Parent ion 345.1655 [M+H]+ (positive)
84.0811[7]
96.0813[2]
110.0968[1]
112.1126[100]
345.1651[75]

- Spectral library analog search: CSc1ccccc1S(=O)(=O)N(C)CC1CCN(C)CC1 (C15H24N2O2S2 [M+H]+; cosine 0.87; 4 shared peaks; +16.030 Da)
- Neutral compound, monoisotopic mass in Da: 344.1570
- Formula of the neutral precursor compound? C16H25FN2O3S
- Unsaturation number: 5
- Structure, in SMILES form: c1cc(S(=O)(=O)N(C)C2CCN(CC)CC2)c(C)c(F)c1OC
- Instrument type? Bruker timsTOF Pro 2
- Energy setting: 20/40/60 eV combined
- CCS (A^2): 175.8
